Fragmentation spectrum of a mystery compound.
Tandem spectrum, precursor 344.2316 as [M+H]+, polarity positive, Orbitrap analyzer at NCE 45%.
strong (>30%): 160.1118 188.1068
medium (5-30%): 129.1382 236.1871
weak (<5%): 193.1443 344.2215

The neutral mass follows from [M+H]+ as 344.2316 - 1.0073 = 343.2243 Da.
We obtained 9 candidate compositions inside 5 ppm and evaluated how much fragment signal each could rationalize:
C15H30ClN7 -2.3 ppm, 73%
C16H25N9 +3.0 ppm, 45%
C20H29N3O2 -4.8 ppm, 99%
The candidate C20H29N3O2 wins on explained fragment intensity; error -4.8 ppm, RDBE 8.
Explaining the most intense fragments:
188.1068 C12H14NO+, loss of C8H16N2O
160.1118 C11H14N+, loss of C9H16N2O2
129.1382 C7H17N2+, loss of C13H13NO2
Here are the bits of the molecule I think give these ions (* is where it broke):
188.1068 *CN1C(=O)C(C)(C)c2cc(C)ccc21
129.1382 *N1CCN(CCC)CC1
What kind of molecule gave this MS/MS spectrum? Carboxylic acids and derivatives / Amino acids, peptides, and analogues
Structure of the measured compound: 3,3,5-TRIMETHYL-1-[2-OXO-2-(4-PROPYLPIPERAZIN-1-YL)ETHYL]-2,3-DIHYDRO-1H-INDOL-2-ONE, C20H29N3O2, CC1(C)C(=O)N(CC(=O)N2CCN(CCC)CC2)c2ccc(C)cc21.
